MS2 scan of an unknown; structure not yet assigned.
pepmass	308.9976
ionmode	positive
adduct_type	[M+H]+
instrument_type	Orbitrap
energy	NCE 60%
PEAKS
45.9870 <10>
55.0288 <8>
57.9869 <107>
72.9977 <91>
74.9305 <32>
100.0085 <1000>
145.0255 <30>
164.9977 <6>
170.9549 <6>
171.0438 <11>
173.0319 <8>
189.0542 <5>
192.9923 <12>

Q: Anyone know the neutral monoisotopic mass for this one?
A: 307.9901
Q: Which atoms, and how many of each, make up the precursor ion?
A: C10H8F3N2O2S2+
Q: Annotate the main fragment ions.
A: 100.0085 C3H4N2S+
Q: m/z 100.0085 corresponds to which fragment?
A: C3H4N2S+
Q: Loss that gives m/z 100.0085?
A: C7H4F3O2S
Q: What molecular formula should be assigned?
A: C10H7F3N2O2S2
Q: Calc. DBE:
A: 7
Q: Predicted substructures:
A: aniline nitrogen, sulfonamide, benzene ring, thiazole, trifluoromethyl
Q: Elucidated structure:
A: O=S(=O)(Nc1nccs1)c1cccc(C(F)(F)F)c1
Q: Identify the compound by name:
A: N-(1,3-thiazol-2-yl)-3-(trifluoromethyl)benzenesulfonamide
